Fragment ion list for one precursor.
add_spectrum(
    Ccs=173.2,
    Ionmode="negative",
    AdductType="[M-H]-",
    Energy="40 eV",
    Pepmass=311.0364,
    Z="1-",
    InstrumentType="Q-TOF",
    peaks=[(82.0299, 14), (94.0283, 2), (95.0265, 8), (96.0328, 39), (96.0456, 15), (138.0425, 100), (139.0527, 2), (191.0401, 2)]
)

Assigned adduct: [M-H]-. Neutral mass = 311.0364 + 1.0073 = 312.0437 Da.
formula_candidates=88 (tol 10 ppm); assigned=C14H14Cl2N2O2; error=+1.4 ppm; rdbe=8
MS2 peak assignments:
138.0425 C6H6N2O2-, loss of C8H7Cl2
96.0456 C5H6NO-, loss of C9H7Cl2NO
96.0328 C4H4N2O-, loss of C10H9Cl2O
82.0299 C4H4NO-, loss of C10H9Cl2NO
Our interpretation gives N-[(1S)-1-(2,4-dichlorophenyl)ethyl]-2-(5-methyl-1,2-oxazol-3-yl)acetamide (C14H14Cl2N2O2): Cc1cc(CC(=O)NC(C)c2ccc(Cl)cc2Cl)no1
